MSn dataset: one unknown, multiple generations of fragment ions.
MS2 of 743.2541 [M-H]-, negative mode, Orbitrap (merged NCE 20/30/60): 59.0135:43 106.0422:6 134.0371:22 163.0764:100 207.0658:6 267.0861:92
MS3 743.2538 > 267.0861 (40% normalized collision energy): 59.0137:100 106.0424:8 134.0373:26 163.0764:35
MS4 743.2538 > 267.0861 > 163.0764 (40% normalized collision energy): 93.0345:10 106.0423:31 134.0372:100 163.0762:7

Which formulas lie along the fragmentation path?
C37H43O16- -(C24H28O10)-> C13H15O6- -(C3H4O4)-> C10H11O2-
1. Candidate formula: C37H44O16
2. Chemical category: Organooxygen compounds / Carbohydrates and carbohydrate conjugates
3. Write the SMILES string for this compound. CC(=O)OC(C)C(O)(Cc1ccc(O)cc1)C(=O)OC(C)C(O)(Cc1ccc(O)cc1)C(=O)OCc1ccc(OC2OC(CO)C(O)C(O)C2O)cc1
